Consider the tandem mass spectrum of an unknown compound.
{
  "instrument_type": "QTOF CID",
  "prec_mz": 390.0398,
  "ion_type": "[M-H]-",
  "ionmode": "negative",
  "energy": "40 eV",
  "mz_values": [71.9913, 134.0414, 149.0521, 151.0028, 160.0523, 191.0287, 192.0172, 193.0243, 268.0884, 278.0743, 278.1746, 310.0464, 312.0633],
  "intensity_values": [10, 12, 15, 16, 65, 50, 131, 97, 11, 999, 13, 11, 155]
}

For [M-H]- the neutral molecule weighs 390.0398 + 1.0073 = 391.0471.
Formula: C17H14FN3O3S2, +2.6 ppm, RDBE 12 (one of 190 candidates at 10 ppm).
Fragment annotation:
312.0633 C16H11FN3OS-, loss of CH2O2S
193.0243 C9H6FN2S-, loss of C8H7NO3S
Portions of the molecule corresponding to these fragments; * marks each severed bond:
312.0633 *Nc1ccccc1C(=O)Nc1nc(-c2cccc(F)c2)cs1
193.0243 *Nc1nc(-c2cccc(F)c2)cs1
Structure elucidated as O=C(Nc1nc(-c2cccc(F)c2)cs1)c1ccccc1NS(C)(=O)=O; its formula is C17H14FN3O3S2.
